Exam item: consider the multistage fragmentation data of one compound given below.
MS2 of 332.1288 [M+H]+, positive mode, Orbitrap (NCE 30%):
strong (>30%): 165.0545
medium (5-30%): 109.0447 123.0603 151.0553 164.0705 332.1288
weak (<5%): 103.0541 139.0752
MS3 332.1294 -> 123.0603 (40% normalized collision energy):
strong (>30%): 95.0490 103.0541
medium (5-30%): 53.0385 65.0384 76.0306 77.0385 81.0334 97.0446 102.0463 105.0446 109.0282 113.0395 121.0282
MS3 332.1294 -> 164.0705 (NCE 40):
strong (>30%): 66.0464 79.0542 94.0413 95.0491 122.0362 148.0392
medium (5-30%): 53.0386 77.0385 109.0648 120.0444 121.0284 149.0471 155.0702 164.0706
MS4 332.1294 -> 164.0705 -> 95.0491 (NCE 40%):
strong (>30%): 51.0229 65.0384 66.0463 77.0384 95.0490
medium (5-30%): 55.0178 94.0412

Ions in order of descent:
C18H19FNO4+ -(C10H11NO4)-> C8H8F+
C18H19FNO4+ -(C9H9FO2)-> C9H10NO2+ -(C3H3NO)-> C6H7O+
{"formula": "C18H18FNO4", "smiles": "COc1ccc(C(=O)NC2(c3ccccc3F)COC2)cc1OC"}
